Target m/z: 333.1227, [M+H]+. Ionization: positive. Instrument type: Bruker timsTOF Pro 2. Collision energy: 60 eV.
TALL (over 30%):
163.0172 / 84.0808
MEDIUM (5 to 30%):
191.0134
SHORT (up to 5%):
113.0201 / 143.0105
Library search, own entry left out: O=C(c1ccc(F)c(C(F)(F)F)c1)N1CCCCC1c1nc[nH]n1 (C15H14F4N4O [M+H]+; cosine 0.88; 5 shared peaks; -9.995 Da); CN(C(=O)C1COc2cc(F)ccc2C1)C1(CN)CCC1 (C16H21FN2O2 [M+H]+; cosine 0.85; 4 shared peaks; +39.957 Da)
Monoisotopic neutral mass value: 332.1148
Provide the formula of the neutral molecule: C15H16F4N2O2
Note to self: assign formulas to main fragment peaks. 143.0105 C7H2F3+; 84.0808 C5H10N+
Suggested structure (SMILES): CN(C(=O)c1ccc(F)c(C(F)(F)F)c1)C1CCCCNC1=O
